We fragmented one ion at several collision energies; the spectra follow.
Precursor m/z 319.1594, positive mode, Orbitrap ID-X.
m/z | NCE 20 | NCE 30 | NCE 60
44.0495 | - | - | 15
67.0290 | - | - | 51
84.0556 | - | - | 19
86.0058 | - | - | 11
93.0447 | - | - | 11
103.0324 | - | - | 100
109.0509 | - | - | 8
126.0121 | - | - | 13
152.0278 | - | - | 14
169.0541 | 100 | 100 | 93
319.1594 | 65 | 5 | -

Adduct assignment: [M+H]+. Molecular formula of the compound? C16H22N4OS. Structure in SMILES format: Cc1ccc(C(C)C)c(OCCSc2nc(N)cc(N)n2)c1.
